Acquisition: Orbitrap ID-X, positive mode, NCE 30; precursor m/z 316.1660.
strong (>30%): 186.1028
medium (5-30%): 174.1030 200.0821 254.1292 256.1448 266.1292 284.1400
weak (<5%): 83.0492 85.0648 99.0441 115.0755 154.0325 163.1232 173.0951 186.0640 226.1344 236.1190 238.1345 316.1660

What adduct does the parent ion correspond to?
[M+H]+
So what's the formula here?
C17H21N3O3
Structure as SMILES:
COC1(C(=O)Nc2cc(C)n(-c3ccccc3)n2)CCOCC1
